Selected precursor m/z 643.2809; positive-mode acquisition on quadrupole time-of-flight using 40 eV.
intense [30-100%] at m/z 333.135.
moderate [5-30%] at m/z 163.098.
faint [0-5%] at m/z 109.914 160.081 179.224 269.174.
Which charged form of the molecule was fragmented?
[2M+Na]+
Q: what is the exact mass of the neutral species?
310.1448
Molecular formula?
C16H23ClN2O2
Parent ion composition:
C32H46Cl2N4NaO4+
